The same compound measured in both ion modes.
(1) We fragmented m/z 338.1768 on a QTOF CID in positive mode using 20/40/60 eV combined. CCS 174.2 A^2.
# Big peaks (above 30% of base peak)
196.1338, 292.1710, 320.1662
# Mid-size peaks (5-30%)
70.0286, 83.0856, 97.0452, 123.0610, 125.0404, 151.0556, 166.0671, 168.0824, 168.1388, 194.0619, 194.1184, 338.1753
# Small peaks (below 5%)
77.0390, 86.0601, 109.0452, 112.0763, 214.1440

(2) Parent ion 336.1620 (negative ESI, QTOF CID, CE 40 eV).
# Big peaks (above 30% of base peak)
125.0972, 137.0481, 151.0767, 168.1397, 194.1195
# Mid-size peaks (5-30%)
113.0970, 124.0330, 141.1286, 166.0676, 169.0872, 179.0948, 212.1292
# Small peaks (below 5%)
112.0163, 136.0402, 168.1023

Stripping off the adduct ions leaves 337.1695 from 338.1768 as [M+H]+; 337.1693 from 336.1620 as [M-H]-.
Question: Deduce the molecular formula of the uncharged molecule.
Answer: C18H24FNO4
Question: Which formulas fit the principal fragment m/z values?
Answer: from the [M+H]+ precursor, 320.1662 C18H23FNO3+, 292.1710 C17H23FNO2+, 194.0619 C10H9FNO2+, 151.0556 C9H8FO+, 123.0610 C8H8F+
Question: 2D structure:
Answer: CC(C)CC(C)(CC(=O)O)C(=O)N1CCOc2cc(F)ccc2C1
Question: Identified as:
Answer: 3-(8-fluoro-2,3,4,5-tetrahydro-1,4-benzoxazepine-4-carbonyl)-3,5-dimethylhexanoic acid
